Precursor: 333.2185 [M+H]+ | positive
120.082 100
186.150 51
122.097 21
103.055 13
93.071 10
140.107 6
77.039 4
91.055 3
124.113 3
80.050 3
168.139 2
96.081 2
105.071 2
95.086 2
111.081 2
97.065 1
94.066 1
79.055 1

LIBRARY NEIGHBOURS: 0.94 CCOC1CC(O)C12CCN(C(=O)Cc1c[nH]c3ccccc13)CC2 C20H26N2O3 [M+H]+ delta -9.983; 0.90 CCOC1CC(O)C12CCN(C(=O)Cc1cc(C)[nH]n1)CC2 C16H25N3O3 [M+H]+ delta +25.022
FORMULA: C19H28N2O3
FRAGMENTS: 186.150 C10H20NO2+; 122.097 C8H12N+; 120.082 C8H10N+; 103.055 C8H7+; 93.071 C7H9+
SMILES: CCOC1CC(O)C12CCN(C(=O)C(N)Cc1ccccc1)CC2
INSTRUMENT: Bruker timsTOF Pro 2
COLLISION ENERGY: 40 eV
CCS: 184.9
